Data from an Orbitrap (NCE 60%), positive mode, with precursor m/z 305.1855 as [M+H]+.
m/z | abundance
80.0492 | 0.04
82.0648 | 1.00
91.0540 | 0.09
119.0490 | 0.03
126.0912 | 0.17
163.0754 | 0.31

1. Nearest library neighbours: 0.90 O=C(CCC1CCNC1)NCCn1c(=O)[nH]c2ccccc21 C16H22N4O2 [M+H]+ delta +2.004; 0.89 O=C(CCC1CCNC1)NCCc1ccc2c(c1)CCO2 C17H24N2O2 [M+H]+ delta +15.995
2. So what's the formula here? C17H24N2O3
3. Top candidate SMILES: O=C(CCC1CCNC1)NCCc1ccc2c(c1)OCCO2
